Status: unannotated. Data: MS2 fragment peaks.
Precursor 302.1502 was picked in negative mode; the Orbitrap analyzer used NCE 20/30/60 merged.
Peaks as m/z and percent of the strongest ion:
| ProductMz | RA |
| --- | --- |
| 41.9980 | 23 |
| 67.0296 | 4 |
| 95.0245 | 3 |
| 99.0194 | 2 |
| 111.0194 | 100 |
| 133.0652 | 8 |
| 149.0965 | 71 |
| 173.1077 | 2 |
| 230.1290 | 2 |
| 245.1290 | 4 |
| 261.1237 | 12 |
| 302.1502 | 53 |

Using [M-H]-, the arithmetic 302.1502 + 1.0073 gives 303.1575 Da for M.
Note: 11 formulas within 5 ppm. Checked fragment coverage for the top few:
C11H22ClN7O +0.1 ppm, 47%
C10H22N7O2P +0.7 ppm, 92%
C9H18FN9O2 +2.4 ppm, 93%
C16H21N3O3 -2.7 ppm, 98%
C8H23ClFN7O2 -3.6 ppm, 41%
Fragment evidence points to C16H21N3O3; deviation -2.7 ppm, 8 rings plus double bonds.
Main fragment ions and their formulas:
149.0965 C10H13O-, loss of C6H7N3O2
133.0652 C9H9O-, loss of C7H11N3O2
111.0194 C4H3N2O2-, loss of C12H17NO
67.0296 C3H3N2-, loss of C13H17NO3
41.9980 CNO-, loss of C15H20N2O2; cyanate
Substructure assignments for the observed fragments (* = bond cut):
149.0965 *Oc1ccc(C(C)(C)C)cc1
The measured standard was 2-(4-tert-butylphenoxy)-N-(4-methyl-1,2,5-oxadiazol-3-yl)propanamide (C16H21N3O3), SMILES Cc1nonc1NC(=O)C(C)Oc1ccc(C(C)(C)C)cc1.
